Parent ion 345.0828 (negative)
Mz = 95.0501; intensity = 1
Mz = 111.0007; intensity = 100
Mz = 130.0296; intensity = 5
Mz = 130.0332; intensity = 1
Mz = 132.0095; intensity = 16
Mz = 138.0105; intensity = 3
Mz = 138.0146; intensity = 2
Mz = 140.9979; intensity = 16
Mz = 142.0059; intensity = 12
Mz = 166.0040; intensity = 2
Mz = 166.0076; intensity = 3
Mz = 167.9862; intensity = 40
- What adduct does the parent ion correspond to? [M-H]-
- Formula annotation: C15H17ClF2N2O3
- Interpreted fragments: 167.9862 C7H3ClNO2-; 132.0095 C7H2NO2-; 111.0007 C6H4Cl-
- SMILES: O=C(CC1CCCC(=O)N1)Nc1ccc(Cl)cc1OCC(F)F
- Instrument: Bruker timsTOF Pro 2
- Collision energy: 60 eV
- CCS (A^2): 177.7
